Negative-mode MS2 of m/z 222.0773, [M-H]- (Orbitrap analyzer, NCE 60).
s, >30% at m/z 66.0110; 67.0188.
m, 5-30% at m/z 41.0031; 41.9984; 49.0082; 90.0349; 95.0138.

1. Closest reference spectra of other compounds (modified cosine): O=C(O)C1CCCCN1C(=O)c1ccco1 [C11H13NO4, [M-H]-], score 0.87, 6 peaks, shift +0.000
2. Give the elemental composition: C11H13NO4
3. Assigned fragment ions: 95.0138 C5H3O2-; 67.0188 C4H3O-; 66.0110 C4H2O-; 49.0082 C4H-; 41.0031 C2HO-
4. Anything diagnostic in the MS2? 41.9984 = cyanate
5. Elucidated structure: O=C(O)C1CCN(C(=O)c2ccco2)CC1
